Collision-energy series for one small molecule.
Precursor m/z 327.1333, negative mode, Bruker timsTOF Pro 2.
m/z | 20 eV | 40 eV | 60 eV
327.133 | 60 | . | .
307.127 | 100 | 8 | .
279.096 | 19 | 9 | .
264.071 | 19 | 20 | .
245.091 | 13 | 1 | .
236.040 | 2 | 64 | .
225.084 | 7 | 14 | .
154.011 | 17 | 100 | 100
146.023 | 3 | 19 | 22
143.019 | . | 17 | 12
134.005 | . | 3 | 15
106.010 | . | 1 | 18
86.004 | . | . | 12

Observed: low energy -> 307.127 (C16H17F2N2O2-) base peak; high energy -> 154.011 (C7H2F2NO-) base peak.
{"adduct": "[M-H]-", "fragments": "307.127 C16H17F2N2O2-, 279.096 C14H13F2N2O2-, 264.071 C13H10F2N2O2-, 245.091 C11H12F3N2O-, 236.040 C11H6F2N2O2-, 154.011 C7H2F2NO-, 146.023 C6H3F3N-, 134.005 C7HFNO-", "formula": "C16H19F3N2O2", "smiles": "CCCN(CC(=O)Nc1ccc(F)c(F)c1F)C(=O)C1CCC1"}
